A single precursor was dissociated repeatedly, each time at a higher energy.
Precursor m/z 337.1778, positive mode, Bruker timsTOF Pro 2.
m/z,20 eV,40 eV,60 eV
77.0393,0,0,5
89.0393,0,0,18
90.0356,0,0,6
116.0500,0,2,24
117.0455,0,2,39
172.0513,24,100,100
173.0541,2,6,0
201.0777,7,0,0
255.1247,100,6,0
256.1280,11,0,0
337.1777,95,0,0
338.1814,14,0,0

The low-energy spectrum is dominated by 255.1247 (C14H15N4O+), the high-energy spectrum by 172.0513 (C9H6N3O+).
ADDUCT	[M+H]+
FORMULA	C18H20N6O
SMILES	Cc1cnn(C2CCCN(C(=O)c3cnn(-c4ccccc4)n3)C2)c1
